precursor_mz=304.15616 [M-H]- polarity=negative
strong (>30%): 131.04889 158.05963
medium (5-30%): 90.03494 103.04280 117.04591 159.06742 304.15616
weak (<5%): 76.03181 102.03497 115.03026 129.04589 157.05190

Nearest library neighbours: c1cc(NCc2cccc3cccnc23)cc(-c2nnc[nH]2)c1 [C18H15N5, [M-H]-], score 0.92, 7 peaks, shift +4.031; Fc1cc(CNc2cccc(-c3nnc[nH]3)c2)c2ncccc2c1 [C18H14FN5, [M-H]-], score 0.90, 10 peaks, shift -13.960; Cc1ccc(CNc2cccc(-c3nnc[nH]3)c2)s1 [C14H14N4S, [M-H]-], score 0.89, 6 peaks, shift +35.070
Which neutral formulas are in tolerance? C10H23N7O2S (+0.1 ppm), C18H19N5 (-2.0 ppm), C17H23NO4 (+2.4 ppm), C15H25F2NOS (+3.1 ppm); 7 CHNOPSFCl formulas within 5 ppm
So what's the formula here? C18H19N5
Which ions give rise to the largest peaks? 159.06742 C8H7N4-, 158.05963 C8H6N4-, 117.04591 C7H5N2-, 103.04280 C7H5N-, 90.03494 C6H4N-
Structural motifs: aniline nitrogen; benzene ring; pyridine
Which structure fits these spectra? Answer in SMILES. c1cc(NCc2ccc(C3CCC3)nc2)cc(-c2ncn[nH]2)c1
Instrument: Orbitrap ID-X, MSn scans merged into one pseudo-MS2
Collision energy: stepped or merged NCE 20/40/45/60
